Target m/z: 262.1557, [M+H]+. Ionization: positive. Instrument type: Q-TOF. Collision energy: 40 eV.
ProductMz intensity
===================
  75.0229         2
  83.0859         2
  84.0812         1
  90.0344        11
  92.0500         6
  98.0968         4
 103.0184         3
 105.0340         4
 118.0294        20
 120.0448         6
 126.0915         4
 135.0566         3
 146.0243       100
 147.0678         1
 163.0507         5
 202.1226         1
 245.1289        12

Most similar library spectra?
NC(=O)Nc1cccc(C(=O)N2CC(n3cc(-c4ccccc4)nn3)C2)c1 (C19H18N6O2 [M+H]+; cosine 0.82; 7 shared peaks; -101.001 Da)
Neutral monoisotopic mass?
261.1477
State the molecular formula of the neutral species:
C14H19N3O2
Main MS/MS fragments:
245.1289 C14H17N2O2+; 163.0507 C8H7N2O2+; 146.0243 C8H4NO2+; 120.0448 C7H6NO+; 118.0294 C7H4NO+; 98.0968 C6H12N+; 92.0500 C6H6N+; 90.0344 C6H4N+
What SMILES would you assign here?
CC1CCCN(C(=O)c2cccc(NC(N)=O)c2)C1
Can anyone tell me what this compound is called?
[3-(3-methylpiperidine-1-carbonyl)phenyl]urea
